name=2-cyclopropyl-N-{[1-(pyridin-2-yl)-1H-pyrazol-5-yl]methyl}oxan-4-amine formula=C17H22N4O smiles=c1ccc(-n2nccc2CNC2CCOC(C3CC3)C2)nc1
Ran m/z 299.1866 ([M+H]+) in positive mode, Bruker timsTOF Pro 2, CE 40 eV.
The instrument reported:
strong (>30%): 158.0718 [C9H8N3+] 131.0609 [C8H7N2+]
weak (<5%): 105.0454 [C6H5N2+] 78.0346 [C5H4N+] 118.0529 [C7H6N2+] 157.0645
CCS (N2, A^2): 171.4
